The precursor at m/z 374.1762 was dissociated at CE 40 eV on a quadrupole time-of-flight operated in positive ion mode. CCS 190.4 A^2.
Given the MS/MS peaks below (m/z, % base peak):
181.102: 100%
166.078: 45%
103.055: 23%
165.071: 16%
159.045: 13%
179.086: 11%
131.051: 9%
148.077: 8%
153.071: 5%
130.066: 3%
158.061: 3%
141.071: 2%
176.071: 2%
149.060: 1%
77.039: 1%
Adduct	[M+H]+
Formula	C24H23NO3
Smiles	O=C(CCc1ccccc1C(=O)O)NC(Cc1ccccc1)c1ccccc1
